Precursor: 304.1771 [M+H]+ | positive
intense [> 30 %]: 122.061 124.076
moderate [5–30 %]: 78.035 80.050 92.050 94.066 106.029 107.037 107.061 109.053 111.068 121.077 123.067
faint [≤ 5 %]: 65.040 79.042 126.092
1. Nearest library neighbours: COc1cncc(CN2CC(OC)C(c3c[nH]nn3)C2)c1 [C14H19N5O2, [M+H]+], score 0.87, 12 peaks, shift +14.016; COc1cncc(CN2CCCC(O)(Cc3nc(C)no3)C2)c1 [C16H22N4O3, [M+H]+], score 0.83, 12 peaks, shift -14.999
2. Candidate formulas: C15H21N5O2 (+1.0 ppm), C12H22FN5O3 (-2.8 ppm), C14H25NO6 (+5.4 ppm), C9H23F2N5O4 (-6.6 ppm); 14 CHNOPSFCl formulas within 10 ppm
3. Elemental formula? C15H21N5O2
4. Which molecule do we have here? 3-methoxy-5-{[(3S,4S)-3-methoxy-4-(1-methyl-1H-1,2,3-triazol-4-yl)pyrrolidin-1-yl]methyl}pyridine
5. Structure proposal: COc1cncc(CN2CC(OC)C(c3cn(C)nn3)C2)c1
6. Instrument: Bruker timsTOF Pro 2
7. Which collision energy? 40 eV
8. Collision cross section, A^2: 174.8
